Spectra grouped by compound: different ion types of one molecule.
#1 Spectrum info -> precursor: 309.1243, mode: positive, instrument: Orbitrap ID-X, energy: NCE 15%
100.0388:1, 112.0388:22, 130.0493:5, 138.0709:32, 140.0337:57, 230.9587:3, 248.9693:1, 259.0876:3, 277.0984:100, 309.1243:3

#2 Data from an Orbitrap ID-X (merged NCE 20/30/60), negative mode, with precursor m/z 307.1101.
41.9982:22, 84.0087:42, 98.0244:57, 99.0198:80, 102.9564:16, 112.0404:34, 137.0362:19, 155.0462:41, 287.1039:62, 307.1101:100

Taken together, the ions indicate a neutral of 308.1170 from 309.1243 as [M+H]+; 308.1174 from 307.1101 as [M-H]-.
Formula	C15H17FN2O4
Fragments	from the [M-H]- precursor, 287.1039 C15H15N2O4-; 155.0462 C6H7N2O3-; 99.0198 C3H3N2O2-; 98.0244 C4H4NO2-; 84.0087 C3H2NO2-
Smiles	COC(CNC(=O)CN1C(=O)CCC1=O)c1cccc(F)c1
